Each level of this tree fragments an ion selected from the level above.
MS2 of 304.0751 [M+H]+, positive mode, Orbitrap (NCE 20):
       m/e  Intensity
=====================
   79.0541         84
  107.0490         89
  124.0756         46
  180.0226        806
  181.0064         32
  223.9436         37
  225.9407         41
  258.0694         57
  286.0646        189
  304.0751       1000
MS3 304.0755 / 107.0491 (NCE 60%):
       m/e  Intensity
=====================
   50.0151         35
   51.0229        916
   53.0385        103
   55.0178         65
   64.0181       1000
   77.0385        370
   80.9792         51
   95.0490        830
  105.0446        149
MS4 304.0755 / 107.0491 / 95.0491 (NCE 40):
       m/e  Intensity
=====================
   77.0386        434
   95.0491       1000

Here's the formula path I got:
C14H14N3O3S+, minus C7H7N3O2S gives C7H7O+, minus C gives C6H7O+
FORMULA	C14H13N3O3S
SMILES	C12CCC(CC1C(=O)O)N2C(=O)c1ncnc2ccsc12
